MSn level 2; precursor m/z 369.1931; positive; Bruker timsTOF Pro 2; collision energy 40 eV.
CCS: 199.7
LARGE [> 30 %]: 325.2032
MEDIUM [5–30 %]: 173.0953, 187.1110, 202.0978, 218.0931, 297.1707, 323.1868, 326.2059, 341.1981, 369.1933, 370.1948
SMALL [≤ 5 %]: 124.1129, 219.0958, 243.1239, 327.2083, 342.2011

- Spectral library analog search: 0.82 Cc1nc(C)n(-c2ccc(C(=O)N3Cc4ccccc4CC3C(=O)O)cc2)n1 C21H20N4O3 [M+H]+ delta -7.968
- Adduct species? [M+H]+
- What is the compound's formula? C20H24N4O3
- Assign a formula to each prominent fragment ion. 341.1981 C19H25N4O2+; 325.2032 C19H25N4O+; 323.1868 C19H23N4O+; 297.1707 C17H21N4O+; 243.1239 C13H15N4O+; 202.0978 C11H12N3O+
- Which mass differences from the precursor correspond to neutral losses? CO (carbon monoxide) to 341.1981, CO2 (carbon dioxide) to 325.2032, CH2O2 (formic acid (or H2O + CO)) to 323.1868
- Ring/double-bond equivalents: 11
- Functional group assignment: carboxylic acid, amide, benzene ring, pyrrolidine
- Annotated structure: Cc1nc(C)n(-c2ccc(C(=O)N3C(C(=O)O)CC4CCCCC43)cc2)n1
